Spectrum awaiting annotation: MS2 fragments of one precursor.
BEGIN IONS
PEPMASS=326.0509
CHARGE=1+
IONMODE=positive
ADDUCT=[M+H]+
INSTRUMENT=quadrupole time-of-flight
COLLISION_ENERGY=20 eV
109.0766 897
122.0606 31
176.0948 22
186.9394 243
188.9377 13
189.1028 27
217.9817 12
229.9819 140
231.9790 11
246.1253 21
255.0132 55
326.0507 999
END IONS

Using [M+H]+, the arithmetic 326.0509 - 1.0073 gives 325.0436 Da for M.
Elemental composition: C13H16BrN3O2, +3.2 ppm, RDBE 7.
Fragments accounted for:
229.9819 C8H9BrNO2+, loss of C5H8N2
186.9394 C6H4BrO2+, loss of C7H13N3
122.0606 C7H8NO+, loss of C6H9BrN2O
109.0766 C6H9N2+, loss of C7H8BrNO2
Explained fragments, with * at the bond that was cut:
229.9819 *CN(C)C(=O)c1cc(C)c(Br)o1
186.9394 *C(=O)c1cc(C)c(Br)o1
109.0766 *Cc1cnn(C)c1C
It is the C13H16BrN3O2 compound drawn as Cc1cc(C(=O)N(C)Cc2cnn(C)c2C)oc1Br.
